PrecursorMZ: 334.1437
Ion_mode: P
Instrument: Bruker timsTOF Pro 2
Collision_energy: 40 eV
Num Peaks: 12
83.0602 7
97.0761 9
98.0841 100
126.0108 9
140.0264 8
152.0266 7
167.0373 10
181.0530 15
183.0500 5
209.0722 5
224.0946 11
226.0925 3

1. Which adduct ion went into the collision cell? [M+H]+
2. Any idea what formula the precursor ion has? C16H21ClN5O+
3. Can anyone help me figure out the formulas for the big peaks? 224.0946 C11H15ClN3+; 181.0530 C9H10ClN2+; 167.0373 C8H8ClN2+; 98.0841 C5H10N2+; 97.0761 C5H9N2+
4. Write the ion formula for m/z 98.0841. C5H10N2+
5. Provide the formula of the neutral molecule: C16H20ClN5O
6. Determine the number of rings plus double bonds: 9
7. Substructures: tertiary amine; pyridine; piperazine; aryl chloride
8. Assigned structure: Clc1ccc(CN2CCN(Cc3noc(C4CC4)n3)CC2)nc1
9. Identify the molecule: 1-[(5-chloropyridin-2-yl)methyl]-4-[(5-cyclopropyl-1,2,4-oxadiazol-3-yl)methyl]piperazine
